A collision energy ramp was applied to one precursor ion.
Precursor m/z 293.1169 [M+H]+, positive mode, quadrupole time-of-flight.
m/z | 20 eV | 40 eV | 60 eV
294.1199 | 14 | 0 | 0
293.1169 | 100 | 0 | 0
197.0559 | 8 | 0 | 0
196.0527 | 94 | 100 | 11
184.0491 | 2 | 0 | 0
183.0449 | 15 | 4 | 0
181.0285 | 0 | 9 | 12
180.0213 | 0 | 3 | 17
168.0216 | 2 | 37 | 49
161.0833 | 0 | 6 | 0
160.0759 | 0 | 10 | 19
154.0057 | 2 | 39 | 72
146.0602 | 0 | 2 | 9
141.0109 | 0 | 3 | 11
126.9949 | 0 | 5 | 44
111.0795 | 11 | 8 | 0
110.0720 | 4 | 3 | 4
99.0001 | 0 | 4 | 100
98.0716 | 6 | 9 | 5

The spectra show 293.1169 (C14H18ClN4O+) as the strongest signal at low energy, with 99.0001 (C5H4Cl+) taking its place at high energy.
Empirical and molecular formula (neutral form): C14H17ClN4O
SMILES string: CCn1nncc1CN1CC(C)Oc2c(Cl)cccc21
